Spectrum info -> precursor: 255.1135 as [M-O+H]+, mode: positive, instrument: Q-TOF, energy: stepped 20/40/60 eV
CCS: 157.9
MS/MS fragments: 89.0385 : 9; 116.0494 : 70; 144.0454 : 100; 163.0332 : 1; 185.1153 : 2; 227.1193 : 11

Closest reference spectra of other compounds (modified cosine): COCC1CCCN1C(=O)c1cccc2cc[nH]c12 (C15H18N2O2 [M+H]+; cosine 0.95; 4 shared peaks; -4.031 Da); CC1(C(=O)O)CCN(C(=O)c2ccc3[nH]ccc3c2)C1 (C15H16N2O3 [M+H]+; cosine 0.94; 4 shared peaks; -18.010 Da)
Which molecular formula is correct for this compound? C15H14N2O3
Functional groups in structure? carboxylic acid; amide; benzene ring; pyridine
Report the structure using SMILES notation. Cc1ccc(C(=O)O)cc1NC(=O)Cc1ccncc1
